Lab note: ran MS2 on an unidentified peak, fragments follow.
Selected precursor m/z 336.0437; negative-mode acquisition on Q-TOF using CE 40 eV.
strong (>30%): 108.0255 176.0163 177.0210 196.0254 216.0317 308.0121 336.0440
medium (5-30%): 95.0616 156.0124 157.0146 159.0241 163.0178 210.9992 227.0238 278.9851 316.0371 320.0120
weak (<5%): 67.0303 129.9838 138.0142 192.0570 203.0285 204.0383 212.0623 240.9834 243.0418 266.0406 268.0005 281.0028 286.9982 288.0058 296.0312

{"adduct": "[M-H]-", "formula": "C12H11F4N3O2S", "smiles": "CCn1cc(S(=O)(=O)Nc2ccc(F)cc2C(F)(F)F)cn1", "name": "1-ethyl-N-[4-fluoro-2-(trifluoromethyl)phenyl]-1H-pyrazole-4-sulfonamide"}
